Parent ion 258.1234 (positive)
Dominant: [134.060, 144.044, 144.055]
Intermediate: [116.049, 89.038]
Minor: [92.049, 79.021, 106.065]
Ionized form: [M+H]+. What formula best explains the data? C14H15N3O2. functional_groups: amide, benzene ring, indole, pyrrolidine. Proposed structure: NC(=O)C1CCN(C(=O)c2ccc3[nH]ccc3c2)C1. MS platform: Orbitrap ID-X. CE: NCE 60.
